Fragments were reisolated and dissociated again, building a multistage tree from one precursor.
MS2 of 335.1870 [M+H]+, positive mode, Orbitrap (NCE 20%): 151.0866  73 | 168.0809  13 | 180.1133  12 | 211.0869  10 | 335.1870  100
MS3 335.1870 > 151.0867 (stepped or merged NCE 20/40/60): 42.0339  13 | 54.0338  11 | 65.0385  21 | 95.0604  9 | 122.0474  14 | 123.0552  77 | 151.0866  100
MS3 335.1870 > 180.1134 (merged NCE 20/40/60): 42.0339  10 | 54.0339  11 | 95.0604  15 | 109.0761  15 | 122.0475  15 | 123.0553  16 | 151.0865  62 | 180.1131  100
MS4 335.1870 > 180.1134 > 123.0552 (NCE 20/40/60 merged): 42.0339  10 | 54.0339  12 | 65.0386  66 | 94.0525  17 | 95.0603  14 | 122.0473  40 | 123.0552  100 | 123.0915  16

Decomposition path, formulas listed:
C20H23N4O+ -(C12H12N2)-> C8H11N2O+
C20H23N4O+ -(C11H9N)-> C9H14N3O+ -(C3H7N)-> C6H7N2O+
Formula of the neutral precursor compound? C20H22N4O
Enter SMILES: CCn1nc(C)c(C(=O)N2CC=C(c3ccc(C#N)cc3)CC2)c1C
